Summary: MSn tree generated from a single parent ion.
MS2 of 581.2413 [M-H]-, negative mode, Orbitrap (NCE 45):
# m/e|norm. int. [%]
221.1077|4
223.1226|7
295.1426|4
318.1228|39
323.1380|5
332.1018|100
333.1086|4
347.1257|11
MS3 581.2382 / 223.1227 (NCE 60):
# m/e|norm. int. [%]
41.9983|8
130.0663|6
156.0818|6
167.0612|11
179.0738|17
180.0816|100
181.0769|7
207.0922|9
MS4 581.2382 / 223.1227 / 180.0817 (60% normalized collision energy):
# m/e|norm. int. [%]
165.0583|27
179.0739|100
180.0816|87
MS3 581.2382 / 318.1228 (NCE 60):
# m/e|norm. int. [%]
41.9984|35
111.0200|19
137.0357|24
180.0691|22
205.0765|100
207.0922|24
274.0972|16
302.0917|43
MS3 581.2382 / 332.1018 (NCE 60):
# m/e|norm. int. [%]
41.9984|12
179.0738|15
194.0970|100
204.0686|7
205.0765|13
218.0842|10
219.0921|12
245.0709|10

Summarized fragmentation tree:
C33H33N4O6-, minus C18H18N2O6 gives C15H15N2-, minus C2H5N gives C13H10N-
C33H33N4O6-, minus C14H17NO4 gives C19H16N3O2-
C33H33N4O6-, minus C17H17N2 gives C16H16N2O6-
1. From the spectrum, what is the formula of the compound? C33H34N4O6
2. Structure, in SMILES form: C123C(CO)C(C)(C)N1c1ccccc1C2(O)C(OC)C1(O)C(=O)N2C=CC(C)(C)c4[nH]c5ccccc5c4C=C2C(=O)N13
3. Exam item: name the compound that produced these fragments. Okaramine D
4. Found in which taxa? Penicillium simplicissimum
